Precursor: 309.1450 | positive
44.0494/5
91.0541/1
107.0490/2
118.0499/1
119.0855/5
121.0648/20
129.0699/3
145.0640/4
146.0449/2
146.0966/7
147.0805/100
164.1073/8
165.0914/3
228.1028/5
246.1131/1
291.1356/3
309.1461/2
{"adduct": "[M+H-H2O]+", "formula": "C15H22N2O6", "fragments": "228.1028 C14H14NO2+; 165.0914 C10H13O2+; 164.1073 C10H14NO+; 147.0805 C10H11O+; 146.0966 C10H12N+; 121.0648 C8H9O+; 119.0855 C9H11+; 44.0494 C2H6N+", "smiles": "CC(NC(=O)C(N)CC(O)C(=O)O)C(O)C12CC1CC=CC2=O", "instrument": "Orbitrap ID-X", "collision_energy": "NCE 30"}
